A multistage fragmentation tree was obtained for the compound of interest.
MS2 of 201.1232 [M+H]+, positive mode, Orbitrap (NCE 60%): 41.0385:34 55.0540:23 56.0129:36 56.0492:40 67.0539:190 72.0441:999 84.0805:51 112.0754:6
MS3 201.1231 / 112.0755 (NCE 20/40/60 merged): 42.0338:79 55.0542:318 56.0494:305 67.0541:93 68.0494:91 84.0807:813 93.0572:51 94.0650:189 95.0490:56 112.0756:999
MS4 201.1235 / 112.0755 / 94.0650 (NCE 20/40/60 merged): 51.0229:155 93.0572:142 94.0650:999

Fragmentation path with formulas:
C9H17N2O3+, minus C3H7NO2 gives C6H10NO+, minus H2O gives C6H8N+
What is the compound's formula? C9H16N2O3. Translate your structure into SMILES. C(=O)(O)C1CCN(C(=O)N(C)C)CC1.
